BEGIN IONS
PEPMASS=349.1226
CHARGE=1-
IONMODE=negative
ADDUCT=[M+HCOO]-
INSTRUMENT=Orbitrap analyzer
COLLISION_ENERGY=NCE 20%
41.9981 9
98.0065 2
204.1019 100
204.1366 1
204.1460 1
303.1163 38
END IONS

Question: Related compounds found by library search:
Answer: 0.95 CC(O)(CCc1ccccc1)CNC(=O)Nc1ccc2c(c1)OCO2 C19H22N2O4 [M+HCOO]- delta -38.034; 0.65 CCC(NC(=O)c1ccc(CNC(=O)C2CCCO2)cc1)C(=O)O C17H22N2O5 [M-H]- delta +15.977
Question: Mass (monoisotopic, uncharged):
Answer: 304.1245
Question: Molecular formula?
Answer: C16H20N2O2S
Question: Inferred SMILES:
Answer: CC(O)(CCc1ccccc1)CNC(=O)Nc1cccs1
